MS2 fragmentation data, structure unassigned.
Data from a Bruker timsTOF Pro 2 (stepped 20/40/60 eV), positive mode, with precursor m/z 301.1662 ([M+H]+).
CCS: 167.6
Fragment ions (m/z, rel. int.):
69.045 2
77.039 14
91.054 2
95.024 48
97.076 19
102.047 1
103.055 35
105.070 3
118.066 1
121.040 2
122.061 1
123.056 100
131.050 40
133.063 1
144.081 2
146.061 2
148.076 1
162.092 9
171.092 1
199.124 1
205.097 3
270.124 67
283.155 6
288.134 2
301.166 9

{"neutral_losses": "CH5N (methylamine) to 270.124", "formula": "C16H20N4O2", "groups": "amide, benzene ring, pyrazole", "smiles": "CCn1cc(C(=O)NCCc2cccc(C(=O)NC)c2)cn1"}
